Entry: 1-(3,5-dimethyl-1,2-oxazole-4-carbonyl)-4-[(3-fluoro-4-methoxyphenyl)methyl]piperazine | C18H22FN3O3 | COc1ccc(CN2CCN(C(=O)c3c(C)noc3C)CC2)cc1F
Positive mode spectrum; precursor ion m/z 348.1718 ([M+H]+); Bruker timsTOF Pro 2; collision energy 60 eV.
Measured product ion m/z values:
strong (>30%): 77.039 139.056
medium (5-30%): 91.055 96.038 105.034 109.045 124.032
